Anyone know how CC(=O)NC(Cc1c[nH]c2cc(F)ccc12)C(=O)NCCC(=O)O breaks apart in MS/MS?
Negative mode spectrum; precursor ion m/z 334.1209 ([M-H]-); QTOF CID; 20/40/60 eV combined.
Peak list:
73.040 13
88.039 6
97.040 6
115.051 37
117.045 3
134.041 7
160.056 6
187.072 16
203.062 5
262.100 100
334.121 93
